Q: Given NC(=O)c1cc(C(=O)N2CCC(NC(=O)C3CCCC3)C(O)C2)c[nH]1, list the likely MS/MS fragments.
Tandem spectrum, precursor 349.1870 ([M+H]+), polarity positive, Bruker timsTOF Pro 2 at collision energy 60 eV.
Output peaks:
{137.0350, 2} {120.0084, 100} {100.0755, 2} {92.0131, 8} {82.0652, 15} {70.0654, 3} {69.0699, 3}
Collision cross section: 189.8
